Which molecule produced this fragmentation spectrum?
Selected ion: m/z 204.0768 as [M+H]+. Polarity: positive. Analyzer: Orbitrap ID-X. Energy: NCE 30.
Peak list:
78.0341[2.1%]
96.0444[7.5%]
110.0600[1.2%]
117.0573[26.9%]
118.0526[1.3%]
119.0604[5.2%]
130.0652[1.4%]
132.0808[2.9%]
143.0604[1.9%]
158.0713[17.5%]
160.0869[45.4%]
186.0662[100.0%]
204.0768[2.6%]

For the [M+H]+ case the neutral comes to 204.0768 - 1.0073 = 203.0695 Da.
Within 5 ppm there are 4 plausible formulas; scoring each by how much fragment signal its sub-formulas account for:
C10H9N3O2 +0.2 ppm, 100%
C7H13ClF3N +3.3 ppm, 0%
C5H10ClN7 +4.4 ppm, 1%
Annotation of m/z 186.0662 as C10H8N3O+ requires C10H9N3O2; C5H10ClN7 cannot supply it.
Scoring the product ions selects C10H9N3O2 (mass error +0.2 ppm, RDBE 8).
Fragment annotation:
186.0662 C10H8N3O+, loss of water (H2O)
160.0869 C9H10N3+, loss of carbon dioxide (CO2)
158.0713 C9H8N3+, loss of formic acid (or H2O + CO) (CH2O2)
Correct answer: c1(-n2nc(C(=O)O)cc2C)ccccn1 with formula C10H9N3O2
